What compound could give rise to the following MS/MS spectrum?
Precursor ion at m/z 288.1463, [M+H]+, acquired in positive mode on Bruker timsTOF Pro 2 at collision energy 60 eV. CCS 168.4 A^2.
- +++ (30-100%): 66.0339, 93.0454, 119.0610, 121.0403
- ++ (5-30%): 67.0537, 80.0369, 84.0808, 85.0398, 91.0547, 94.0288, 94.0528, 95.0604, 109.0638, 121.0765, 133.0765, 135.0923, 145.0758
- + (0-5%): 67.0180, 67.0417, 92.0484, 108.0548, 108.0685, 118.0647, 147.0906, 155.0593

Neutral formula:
C14H17N5O2
Can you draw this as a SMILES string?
Cc1ncncc1C(=O)NC1CCCC1Oc1cn[nH]c1
